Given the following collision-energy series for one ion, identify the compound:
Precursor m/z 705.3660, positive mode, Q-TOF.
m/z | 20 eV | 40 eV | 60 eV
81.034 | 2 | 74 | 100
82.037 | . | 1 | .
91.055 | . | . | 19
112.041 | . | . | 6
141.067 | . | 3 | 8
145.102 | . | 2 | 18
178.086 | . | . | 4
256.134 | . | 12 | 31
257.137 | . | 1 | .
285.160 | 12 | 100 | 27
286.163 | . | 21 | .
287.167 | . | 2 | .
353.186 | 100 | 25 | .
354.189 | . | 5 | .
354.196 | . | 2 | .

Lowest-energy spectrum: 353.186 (C21H25N2O3+) on top. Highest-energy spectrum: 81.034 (C5H5O+) on top.
ADDUCT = [2M+H]+
FORMULA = C21H24N2O3
SMILES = O=C(NCC1(c2ccccc2)CCC1)C1CC(=O)N(Cc2ccco2)C1
